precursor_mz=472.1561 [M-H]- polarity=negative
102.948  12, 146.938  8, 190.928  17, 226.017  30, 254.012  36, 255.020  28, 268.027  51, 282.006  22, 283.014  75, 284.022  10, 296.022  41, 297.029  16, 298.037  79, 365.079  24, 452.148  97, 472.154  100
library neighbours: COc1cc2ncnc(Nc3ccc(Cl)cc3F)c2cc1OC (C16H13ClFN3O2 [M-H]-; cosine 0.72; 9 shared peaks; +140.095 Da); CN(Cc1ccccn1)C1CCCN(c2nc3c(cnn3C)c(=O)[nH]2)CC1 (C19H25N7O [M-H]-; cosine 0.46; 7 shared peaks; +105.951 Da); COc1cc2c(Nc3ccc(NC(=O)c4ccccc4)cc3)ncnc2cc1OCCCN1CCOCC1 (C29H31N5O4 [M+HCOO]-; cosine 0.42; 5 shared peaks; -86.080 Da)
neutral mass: 473.1630
candidate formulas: C14H28ClN7O9 (-0.7 ppm), C23H25ClFN5O3 (+0.8 ppm), C21H29F2N3O3S2 (+3.2 ppm); 133 CHNOPSFCl formulas within 5 ppm
formula: C23H25ClFN5O3
neutral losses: FH (hydrogen fluoride) to 452.148
class: Amino acids, peptides, and analogues
groups: amide, methoxy, tertiary amine, aniline nitrogen, benzene ring, piperidine, pyrimidine
smiles: CNC(=O)CN1CCC(Oc2cc3c(Nc4cccc(Cl)c4F)ncnc3cc2OC)CC1
name: Sapitinib
instrument: Orbitrap ID-X
collision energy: merged NCE 20/30/60
